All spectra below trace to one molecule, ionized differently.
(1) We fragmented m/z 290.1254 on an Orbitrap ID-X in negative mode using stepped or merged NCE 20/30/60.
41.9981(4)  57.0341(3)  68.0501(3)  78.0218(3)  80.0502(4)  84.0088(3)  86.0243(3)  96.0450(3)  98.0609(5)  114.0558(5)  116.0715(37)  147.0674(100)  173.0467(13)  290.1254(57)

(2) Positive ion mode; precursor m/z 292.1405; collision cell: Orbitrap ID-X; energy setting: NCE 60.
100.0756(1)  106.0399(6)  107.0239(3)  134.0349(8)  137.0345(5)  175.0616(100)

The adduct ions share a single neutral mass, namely 291.1327 from 290.1254 as [M-H]-; 291.1332 from 292.1405 as [M+H]+.
Which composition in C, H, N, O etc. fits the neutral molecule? C13H17N5O3. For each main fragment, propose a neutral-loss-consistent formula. from the [M-H]- precursor, 173.0467 C8H5N4O-; 147.0674 C7H7N4-; 116.0715 C5H10NO2-; 114.0558 C5H8NO2-; 98.0609 C5H8NO-. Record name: (2S,4S)-4-hydroxy-2-(hydroxymethyl)-N-{2-methyl-[1,2,4]triazolo[1,5-a]pyridin-6-yl}pyrrolidine-1-carboxamide. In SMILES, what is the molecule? Cc1nc2ccc(NC(=O)N3CC(O)CC3CO)cn2n1.
